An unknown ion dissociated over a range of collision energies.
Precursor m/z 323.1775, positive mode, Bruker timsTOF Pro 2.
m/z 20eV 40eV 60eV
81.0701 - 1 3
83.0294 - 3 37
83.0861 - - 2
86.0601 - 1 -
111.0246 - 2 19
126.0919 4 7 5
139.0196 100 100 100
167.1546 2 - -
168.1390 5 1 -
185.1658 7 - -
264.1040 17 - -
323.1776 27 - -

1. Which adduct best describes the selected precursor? [M+H]+
2. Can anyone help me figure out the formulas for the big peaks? 264.1040 C14H15FNO3+, 139.0196 C7H4FO2+, 111.0246 C6H4FO+, 83.0294 C5H4F+
3. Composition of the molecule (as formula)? C17H23FN2O3
4. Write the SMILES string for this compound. CC(C)NC(=O)C1CCCC(NC(=O)c2ccc(O)cc2F)C1
